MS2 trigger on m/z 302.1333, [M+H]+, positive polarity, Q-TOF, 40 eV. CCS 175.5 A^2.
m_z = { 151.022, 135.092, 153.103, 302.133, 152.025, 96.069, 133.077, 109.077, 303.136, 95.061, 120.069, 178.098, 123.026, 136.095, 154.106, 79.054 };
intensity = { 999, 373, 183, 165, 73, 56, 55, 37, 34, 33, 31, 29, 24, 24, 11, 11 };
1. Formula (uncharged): C16H19N3OS
2. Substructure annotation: amide; thiophene; imidazole
3. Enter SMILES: Cc1cn2c(n1)CCC(NC(=O)c1cc3c(s1)CCC3)C2
